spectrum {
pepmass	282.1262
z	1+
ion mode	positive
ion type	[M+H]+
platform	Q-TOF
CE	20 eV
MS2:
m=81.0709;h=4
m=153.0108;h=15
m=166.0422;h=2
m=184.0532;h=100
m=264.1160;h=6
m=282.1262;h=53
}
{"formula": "C15H20ClNO2", "groups": "amide; alcohol; benzene ring; aryl chloride", "smiles": "Cc1c(Cl)cccc1C(=O)N(C)C1CCC(O)CC1", "name": "3-chloro-N-(4-hydroxycyclohexyl)-N,2-dimethylbenzamide"}
